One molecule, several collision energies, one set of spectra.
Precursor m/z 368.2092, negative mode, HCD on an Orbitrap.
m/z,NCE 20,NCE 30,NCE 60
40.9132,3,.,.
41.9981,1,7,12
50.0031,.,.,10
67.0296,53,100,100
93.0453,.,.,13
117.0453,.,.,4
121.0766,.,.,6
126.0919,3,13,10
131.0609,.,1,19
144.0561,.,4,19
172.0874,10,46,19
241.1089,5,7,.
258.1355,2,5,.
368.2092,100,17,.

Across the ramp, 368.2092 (C20H26N5O2-) is the base peak at the low end and 67.0296 (C3H3N2-) at the high end.
- How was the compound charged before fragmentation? [M-H]-
- Major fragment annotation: 172.0874 C10H10N3-; 144.0561 C8H6N3-; 131.0609 C8H7N2-; 126.0919 C7H12NO-; 93.0453 C5H5N2-; 67.0296 C3H3N2-; 41.9981 CNO-
- Top-ranked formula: C20H27N5O2
- SMILES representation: CC(CC(=O)NCc1cccnc1-n1ccnc1)NC(=O)C1CCCCC1
